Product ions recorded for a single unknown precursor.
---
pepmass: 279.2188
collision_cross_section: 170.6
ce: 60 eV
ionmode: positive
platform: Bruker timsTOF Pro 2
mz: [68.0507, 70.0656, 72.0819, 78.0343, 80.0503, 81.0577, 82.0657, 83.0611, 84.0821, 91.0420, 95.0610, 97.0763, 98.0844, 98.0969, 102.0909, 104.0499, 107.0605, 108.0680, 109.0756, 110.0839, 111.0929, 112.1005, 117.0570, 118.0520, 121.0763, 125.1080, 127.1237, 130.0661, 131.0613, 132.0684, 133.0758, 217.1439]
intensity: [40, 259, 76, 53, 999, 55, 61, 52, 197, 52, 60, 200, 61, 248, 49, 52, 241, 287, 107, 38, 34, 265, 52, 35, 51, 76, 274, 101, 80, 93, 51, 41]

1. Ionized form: [M+H]+
2. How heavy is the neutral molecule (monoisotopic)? 278.2107
3. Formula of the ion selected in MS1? C15H27N4O+
4. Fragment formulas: 127.1237 C7H15N2+, 112.1005 C6H12N2+, 108.0680 C6H8N2+, 107.0605 C6H7N2+, 98.0969 C6H12N+, 84.0821 C5H10N+, 80.0503 C5H6N+, 70.0656 C4H8N+
5. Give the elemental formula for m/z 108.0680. C6H8N2+
6. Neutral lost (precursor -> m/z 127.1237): C8H12N2O
7. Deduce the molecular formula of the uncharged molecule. C15H26N4O
8. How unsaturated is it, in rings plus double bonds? 5
9. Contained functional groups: methoxy; tertiary amine; aniline nitrogen; pyridine; piperazine
10. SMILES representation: c1(CN2CC(C)N(CCOC)C(C)C2)ccnc(N)c1
